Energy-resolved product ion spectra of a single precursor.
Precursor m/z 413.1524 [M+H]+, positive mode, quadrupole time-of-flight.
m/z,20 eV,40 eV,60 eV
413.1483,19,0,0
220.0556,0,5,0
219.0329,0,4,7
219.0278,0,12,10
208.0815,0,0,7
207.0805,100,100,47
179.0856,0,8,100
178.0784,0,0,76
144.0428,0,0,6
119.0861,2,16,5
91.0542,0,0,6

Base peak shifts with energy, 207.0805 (C15H11O+) first, then 179.0856 (C14H11+) at the top of the ramp.
Formula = C22H24N2O4S
Smiles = c1ccc2cc(C(NC(=O)C3CCN(S(C)(=O)=O)CC3)c3ccccc3)oc2c1
